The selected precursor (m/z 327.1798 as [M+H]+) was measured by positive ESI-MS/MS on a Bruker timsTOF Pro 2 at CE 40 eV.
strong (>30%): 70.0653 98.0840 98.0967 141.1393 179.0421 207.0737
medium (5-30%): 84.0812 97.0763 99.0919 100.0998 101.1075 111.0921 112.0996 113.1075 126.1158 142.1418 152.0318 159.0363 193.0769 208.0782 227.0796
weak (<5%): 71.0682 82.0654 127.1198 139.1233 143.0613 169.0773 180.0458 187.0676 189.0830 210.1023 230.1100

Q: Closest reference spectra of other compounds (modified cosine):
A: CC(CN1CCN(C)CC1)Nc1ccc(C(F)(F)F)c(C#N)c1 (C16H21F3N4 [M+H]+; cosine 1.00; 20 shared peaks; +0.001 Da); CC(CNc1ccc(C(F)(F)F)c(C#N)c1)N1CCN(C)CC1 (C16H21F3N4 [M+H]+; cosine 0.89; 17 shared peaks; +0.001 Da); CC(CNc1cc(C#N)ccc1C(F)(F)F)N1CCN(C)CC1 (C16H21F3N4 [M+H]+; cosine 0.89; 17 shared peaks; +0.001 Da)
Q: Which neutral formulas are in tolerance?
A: C16H21F3N4 (+2.1 ppm), C21H26OS (+6.4 ppm), C11H24F2N6OS (+7.6 ppm); 31 CHNOPSFCl formulas within 10 ppm
Q: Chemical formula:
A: C16H21F3N4
Q: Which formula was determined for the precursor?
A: C16H22F3N4+
Q: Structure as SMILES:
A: CC(CN1CCN(C)CC1)Nc1cc(C#N)ccc1C(F)(F)F
